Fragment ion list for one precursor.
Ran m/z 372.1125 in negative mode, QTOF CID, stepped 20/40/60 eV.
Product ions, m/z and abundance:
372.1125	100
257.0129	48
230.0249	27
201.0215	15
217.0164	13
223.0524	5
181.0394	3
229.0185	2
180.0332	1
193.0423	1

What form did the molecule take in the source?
[M-H]-
What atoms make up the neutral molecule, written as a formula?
C19H20ClN3O3
Which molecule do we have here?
8-chloro-1-[2-(2,6-dimethylmorpholin-4-yl)-2-oxoethyl]-6-methyl-4-oxo-1,4-dihydroquinoline-3-carbonitrile
Annotated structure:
Cc1cc(Cl)c2c(c1)c(=O)c(C#N)cn2CC(=O)N1CC(C)OC(C)C1
